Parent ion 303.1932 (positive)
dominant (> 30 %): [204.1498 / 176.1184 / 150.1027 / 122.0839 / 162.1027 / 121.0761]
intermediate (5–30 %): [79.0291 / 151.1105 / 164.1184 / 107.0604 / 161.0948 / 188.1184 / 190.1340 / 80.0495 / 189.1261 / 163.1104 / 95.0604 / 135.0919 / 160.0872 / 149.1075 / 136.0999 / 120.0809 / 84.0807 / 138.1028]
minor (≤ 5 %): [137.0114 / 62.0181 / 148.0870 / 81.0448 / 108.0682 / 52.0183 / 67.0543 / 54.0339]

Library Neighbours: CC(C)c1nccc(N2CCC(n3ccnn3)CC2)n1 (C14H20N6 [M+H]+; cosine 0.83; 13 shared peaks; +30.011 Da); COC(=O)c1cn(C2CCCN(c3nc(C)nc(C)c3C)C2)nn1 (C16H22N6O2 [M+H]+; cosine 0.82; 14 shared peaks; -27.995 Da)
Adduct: [M+H]+
Neutral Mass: 302.1855
Candidate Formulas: C17H25F3O (+0.6 ppm), C15H22N6O (+1.4 ppm), C12H23FN6O2 (-2.4 ppm), C13H27N4O2P (-4.1 ppm), C20H24F2 (+4.4 ppm); 9 CHNOPSFCl formulas within 5 ppm
Formula: C15H22N6O
Fragments: 204.1498 C12H18N3+, 176.1184 C10H14N3+, 162.1027 C9H12N3+, 150.1027 C8H12N3+, 122.0839 C7H10N2+
Smiles: C1(n2cc(CO)nn2)CCCN(c2ccnc(C(C)C)n2)C1
Name: (1-{1-[2-(propan-2-yl)pyrimidin-4-yl]piperidin-3-yl}-1H-1,2,3-triazol-4-yl)methanol
Instrument: Orbitrap ID-X
Collision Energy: NCE 60
